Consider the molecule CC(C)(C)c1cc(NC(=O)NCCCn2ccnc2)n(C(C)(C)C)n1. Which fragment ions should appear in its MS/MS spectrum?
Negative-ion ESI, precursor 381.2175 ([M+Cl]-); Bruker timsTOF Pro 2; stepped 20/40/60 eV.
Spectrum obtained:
381.218=12; 345.241=98 "C18H29N6O-"; 194.167=26 "C11H20N3-"; 138.104=100 "C7H12N3-"
CCS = 203.7
